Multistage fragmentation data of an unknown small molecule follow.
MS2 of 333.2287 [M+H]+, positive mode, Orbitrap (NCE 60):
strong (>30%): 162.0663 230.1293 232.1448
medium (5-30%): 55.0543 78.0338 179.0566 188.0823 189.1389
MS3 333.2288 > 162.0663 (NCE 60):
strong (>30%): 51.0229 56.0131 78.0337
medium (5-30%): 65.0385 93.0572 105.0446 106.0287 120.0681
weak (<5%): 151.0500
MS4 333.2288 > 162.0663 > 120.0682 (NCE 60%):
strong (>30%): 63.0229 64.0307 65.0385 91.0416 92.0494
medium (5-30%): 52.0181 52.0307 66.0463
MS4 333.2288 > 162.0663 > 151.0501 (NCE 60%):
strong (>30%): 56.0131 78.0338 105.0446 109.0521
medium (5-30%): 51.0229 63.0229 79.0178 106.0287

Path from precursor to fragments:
C18H29N4O2+ -(C10H21NO)-> C8H8N3O+ -(CNO)-> C7H8N2+
Question: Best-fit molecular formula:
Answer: C18H28N4O2
Question: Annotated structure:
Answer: CC1CCN(c2ccc(CNC(=O)N3CCC(O)CC3)cn2)CC1
